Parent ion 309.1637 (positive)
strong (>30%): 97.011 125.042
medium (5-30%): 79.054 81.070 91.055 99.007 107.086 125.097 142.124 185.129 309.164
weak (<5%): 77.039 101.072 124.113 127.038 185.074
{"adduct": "[M+H]+", "formula": "C16H24N2O2S", "precursor_ion": "C16H25N2O2S+", "fragments": "185.129 C9H17N2O2+; 142.124 C8H16NO+; 125.042 C7H9S+; 97.011 C5H5S+; 79.054 C6H7+", "smiles": "CCC(NC(=O)NC1CCCC2OCCC12)c1cccs1", "instrument": "Bruker timsTOF Pro 2", "collision_energy": "stepped 20/40/60 eV", "ccs": "172.4"}
